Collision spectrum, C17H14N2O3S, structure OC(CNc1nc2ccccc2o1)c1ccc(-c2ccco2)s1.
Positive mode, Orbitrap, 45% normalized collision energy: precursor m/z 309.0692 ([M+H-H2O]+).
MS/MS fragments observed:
No.	M/Z	Int.
1	216.035	100
2	176.029	83
3	147.026	50
4	175.021	44
5	280.042	43
6	217.019	21
7	309.069	15
8	123.026	14
9	252.047	13
10	247.086	10
11	292.042	10
12	130.065	8
13	115.054	6
14	275.081	6
15	190.032	6
16	131.049	6
